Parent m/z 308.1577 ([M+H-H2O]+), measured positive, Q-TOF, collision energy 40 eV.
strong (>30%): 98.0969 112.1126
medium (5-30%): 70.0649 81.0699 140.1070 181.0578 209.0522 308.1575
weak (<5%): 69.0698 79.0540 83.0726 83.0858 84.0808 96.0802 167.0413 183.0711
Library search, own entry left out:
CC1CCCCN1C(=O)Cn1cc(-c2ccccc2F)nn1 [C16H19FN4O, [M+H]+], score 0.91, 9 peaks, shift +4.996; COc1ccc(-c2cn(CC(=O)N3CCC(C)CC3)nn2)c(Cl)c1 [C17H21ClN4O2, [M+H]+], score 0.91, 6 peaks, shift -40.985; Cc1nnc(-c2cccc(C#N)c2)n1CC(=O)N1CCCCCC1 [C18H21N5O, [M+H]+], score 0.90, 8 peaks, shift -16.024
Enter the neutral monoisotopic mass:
325.1602
What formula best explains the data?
C16H21F2N3O2
Write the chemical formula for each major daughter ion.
209.0522 C10H7F2N2O+, 181.0578 C9H7F2N2+, 140.1070 C8H14NO+, 112.1126 C7H14N+, 98.0969 C6H12N+
Resolved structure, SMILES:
N(C(C)=O)c1cc(F)c(F)cc1NCC(=O)N1CCCC(C)C1
Which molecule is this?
N-(4,5-difluoro-2-{[2-(3-methylpiperidin-1-yl)-2-oxoethyl]amino}phenyl)acetamide
